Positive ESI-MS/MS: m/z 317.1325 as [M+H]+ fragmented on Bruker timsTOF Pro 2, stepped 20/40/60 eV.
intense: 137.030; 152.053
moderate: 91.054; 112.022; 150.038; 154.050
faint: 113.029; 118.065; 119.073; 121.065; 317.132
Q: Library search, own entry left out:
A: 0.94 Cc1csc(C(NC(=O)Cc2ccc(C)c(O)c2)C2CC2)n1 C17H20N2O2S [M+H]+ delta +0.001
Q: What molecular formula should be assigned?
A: C17H20N2O2S
Q: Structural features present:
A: amide, methoxy, benzene ring, thiazole
Q: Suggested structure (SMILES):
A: c1(C(NC(=O)Cc2ccccc2OC)C2CC2)nc(C)cs1
